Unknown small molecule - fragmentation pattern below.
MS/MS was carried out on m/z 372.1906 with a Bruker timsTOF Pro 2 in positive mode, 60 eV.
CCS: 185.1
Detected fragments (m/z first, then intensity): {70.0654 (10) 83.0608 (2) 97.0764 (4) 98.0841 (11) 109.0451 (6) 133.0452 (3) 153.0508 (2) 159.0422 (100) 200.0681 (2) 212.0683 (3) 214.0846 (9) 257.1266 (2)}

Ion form [M+H]+; neutral M computed as 372.1906 - 1.0073 = 371.1833.
Taking C18H24F3N3O2 from the 62 candidates at 10 ppm (+3.4 ppm error, RDBE 7).
Major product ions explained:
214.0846 C11H11F3N+, loss of C7H14N2O2
159.0422 C8H6F3+, loss of C10H19N3O2
109.0451 C7H6F+, loss of C11H19F2N3O2
98.0841 C5H10N2+, loss of C13H15F3NO2
97.0764 C5H9N2+, loss of C13H16F3NO2
70.0654 C4H8N+, loss of C14H17F3N2O2
Which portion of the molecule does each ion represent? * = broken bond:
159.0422 *Cc1cccc(C(F)(F)F)c1
Annotation: C(F)(F)(F)c1cccc(CN2CCN(CC(=O)N3CCOCC3)CC2)c1, C18H24F3N3O2
